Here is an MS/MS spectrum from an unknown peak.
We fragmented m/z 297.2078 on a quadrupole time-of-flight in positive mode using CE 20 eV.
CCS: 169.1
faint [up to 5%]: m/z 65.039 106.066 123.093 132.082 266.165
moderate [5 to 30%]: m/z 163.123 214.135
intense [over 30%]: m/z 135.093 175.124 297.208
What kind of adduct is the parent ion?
[M+H]+
Enter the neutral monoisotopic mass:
296.2001
Elemental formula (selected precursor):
C18H25N4+
Give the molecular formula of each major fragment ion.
266.165 C17H20N3+; 175.124 C11H15N2+; 163.123 C10H15N2+; 135.093 C8H11N2+; 132.082 C9H10N+; 106.066 C7H8N+
m/z 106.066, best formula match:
C7H8N+
Observed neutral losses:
CH5N (methylamine) to 266.165
Composition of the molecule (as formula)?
C18H24N4
Equivalents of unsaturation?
9
Substructures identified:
secondary amine; tertiary amine; pyridine; pyrrolidine
Q: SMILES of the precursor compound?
c1ccncc1C1C(CNCc2ccc(C)cn2)CCN1C
